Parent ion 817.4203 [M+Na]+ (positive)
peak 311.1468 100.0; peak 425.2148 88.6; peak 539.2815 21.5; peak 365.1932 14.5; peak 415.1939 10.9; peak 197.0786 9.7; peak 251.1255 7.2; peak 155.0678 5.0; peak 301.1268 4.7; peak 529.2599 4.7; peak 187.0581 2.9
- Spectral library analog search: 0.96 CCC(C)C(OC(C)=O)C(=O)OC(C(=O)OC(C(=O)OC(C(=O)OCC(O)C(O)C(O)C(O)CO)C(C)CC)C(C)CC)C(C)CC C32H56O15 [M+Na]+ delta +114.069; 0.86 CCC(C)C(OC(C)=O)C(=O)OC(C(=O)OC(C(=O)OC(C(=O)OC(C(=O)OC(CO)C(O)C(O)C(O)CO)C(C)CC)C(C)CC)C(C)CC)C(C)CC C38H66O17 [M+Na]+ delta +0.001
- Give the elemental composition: C38H66O17
- Formula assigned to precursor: C38H66NaO17+
- Exercise: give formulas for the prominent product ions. 539.2815 C26H44NaO10+, 425.2148 C20H34NaO8+, 311.1468 C14H24NaO6+
- Which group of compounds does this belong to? Organic acids and derivatives > Carboxylic acids and derivatives > Hexacarboxylic acids and derivatives
- Resolved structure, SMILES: CCC(C)C(OC(C)=O)C(=O)OC(C(=O)OC(C(=O)OC(C(=O)OC(C(=O)OCC(O)C(O)C(O)C(O)CO)C(C)CC)C(C)CC)C(C)CC)C(C)CC
- Instrument: Orbitrap ID-X
- Energy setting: NCE 45
